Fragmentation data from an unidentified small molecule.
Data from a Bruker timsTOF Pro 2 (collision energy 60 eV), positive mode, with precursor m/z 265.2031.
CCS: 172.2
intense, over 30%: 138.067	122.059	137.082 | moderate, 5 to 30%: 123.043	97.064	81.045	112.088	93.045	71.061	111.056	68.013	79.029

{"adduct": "[M+H]+", "formula": "C14H24N4O", "smiles": "Cc1nn(C)c(N)c1C(=O)NCC1CCCC1(C)C"}
